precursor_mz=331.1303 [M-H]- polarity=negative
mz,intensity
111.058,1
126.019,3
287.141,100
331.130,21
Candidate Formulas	C17H26ClFOS (-0.3 ppm), C17H20N2O5 (+1.1 ppm), C10H25FN4O3S2 (+7.1 ppm); 62 CHNOPSFCl formulas within 10 ppm
Formula	C17H20N2O5
Fragments	287.141 C16H19N2O3-
Groups	carboxylic acid, methoxy, tertiary amine, benzene ring, pyrrolidine
Smiles	COc1ccc(C2CCCN2Cc2nc(C(=O)O)co2)c(OC)c1
Name	2-{[2-(2,4-dimethoxyphenyl)pyrrolidin-1-yl]methyl}-1,3-oxazole-4-carboxylic acid
Instrument	Bruker timsTOF Pro 2
Collision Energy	20 eV
Ccs	175.3
